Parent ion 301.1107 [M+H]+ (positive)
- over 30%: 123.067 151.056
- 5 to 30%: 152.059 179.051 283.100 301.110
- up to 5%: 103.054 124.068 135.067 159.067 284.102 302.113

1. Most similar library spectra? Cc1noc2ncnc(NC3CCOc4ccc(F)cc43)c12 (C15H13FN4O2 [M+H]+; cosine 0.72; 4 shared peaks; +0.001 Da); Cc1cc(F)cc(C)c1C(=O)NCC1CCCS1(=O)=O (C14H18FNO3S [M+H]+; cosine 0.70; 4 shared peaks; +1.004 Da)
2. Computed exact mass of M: 300.1023
3. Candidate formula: C15H13FN4O2
4. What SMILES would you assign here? Cc1n[nH]c(NC(=O)C2COc3ccc(F)cc3C2)c1C#N
5. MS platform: Bruker timsTOF Pro 2
6. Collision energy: 20 eV
